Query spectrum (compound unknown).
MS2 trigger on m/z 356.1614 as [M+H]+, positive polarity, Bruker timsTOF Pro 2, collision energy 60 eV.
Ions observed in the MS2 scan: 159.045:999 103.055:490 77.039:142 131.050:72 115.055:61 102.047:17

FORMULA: C19H21N3O4
GROUPS: amide; benzene ring; morpholine; furan
SMILES: Cc1c(C(=O)N2CCOCC2c2nnc(C(C)C)o2)oc2ccccc12
